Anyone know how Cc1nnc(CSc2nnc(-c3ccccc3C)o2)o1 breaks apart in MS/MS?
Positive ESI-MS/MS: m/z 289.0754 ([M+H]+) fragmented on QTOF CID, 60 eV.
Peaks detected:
strong (>30%): 91.0544 98.0476 117.0574 116.0496 90.0466
medium (5-30%): 89.0387 83.0244 119.0495
